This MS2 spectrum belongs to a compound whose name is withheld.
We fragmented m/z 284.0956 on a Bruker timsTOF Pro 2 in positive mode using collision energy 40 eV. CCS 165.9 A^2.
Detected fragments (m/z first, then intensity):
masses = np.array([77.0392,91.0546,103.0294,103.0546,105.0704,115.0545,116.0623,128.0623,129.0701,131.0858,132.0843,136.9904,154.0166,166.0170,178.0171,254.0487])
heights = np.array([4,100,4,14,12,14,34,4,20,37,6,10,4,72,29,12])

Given [M+H]+, one obtains M = 284.0956 - 1.0073 = 283.0883 Da.
Of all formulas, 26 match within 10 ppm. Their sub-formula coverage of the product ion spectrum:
C11H11F2N5O2 +0.9 ppm, 96%
C12H15FN3O2P -0.9 ppm, 98%
C13H17NO4S +1.7 ppm, 99%
C16H14ClN3 +2.5 ppm, 98%
C13H18ClN3S -9.4 ppm, 97%
Tie-break: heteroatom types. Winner C16H14ClN3 (+2.5 ppm, RDBE 11); runner-up C13H17NO4S needs more element kinds.
Main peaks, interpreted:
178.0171 C8H5ClN3+, loss of C8H10
166.0170 C7H5ClN3+, loss of C9H10
131.0858 C10H11+, loss of C6H4ClN3
129.0701 C10H9+, loss of C6H6ClN3
116.0623 C9H8+, loss of C7H7ClN3
115.0545 C9H7+, loss of C7H8ClN3
105.0704 C8H9+, loss of C8H6ClN3
103.0546 C8H7+, loss of C8H8ClN3
91.0546 C7H7+, loss of C9H8ClN3; benzyl/tropylium
Annotated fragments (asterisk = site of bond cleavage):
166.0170 *CN(*)c1ncc(C#N)cc1Cl
131.0858 *CCc1ccccc1C(*)C
129.0701 *CCc1ccccc1C(*)C
116.0623 *Cc1ccccc1C(*)C
Pretty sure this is CC1c2ccccc2CCN1c1ncc(C#N)cc1Cl - formula checks out as C16H14ClN3.
